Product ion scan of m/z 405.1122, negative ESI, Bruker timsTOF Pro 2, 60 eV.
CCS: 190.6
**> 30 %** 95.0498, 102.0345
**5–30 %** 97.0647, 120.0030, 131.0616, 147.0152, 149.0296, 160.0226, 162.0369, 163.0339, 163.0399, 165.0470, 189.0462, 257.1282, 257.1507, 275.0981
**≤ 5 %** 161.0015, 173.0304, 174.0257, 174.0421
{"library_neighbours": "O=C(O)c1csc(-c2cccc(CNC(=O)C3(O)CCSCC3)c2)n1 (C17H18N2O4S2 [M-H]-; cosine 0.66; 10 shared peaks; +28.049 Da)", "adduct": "[M+HCOO]-", "candidate_formulas": "C18H20N2O4S (-1.1 ppm), C13H23F3N2O2S2 (-3.6 ppm), C13H17F5N2O4 (+8.7 ppm), C13H26FO6PS (-8.8 ppm), C10H17ClN10O3 (-9.3 ppm); 108 CHNOPSFCl formulas within 10 ppm", "formula": "C18H20N2O4S", "precursor_ion": "C19H21N2O6S-", "fragments": "160.0226 C9H6NS-, 102.0345 C7H4N-, 95.0498 C6H7O-", "smiles": "O=C(O)c1csc(-c2cccc(CNC(=O)C3(O)CCCCC3)c2)n1"}
